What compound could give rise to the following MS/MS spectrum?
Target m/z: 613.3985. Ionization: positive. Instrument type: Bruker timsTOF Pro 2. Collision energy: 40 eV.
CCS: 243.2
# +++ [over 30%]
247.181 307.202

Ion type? [2M+H]+. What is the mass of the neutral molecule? 306.1943. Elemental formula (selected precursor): C34H53N4O6+. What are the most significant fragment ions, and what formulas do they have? 307.202 C17H27N2O3+, 247.181 C15H23N2O+. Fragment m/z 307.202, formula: C17H27N2O3+. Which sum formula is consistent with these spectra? C17H26N2O3. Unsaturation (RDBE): 6. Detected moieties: ester, amide, methoxy, aniline nitrogen, benzene ring. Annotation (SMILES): c1c(NC(CC)C(=O)OC)ccc(C)c1NC(=O)C(C)(C)C.
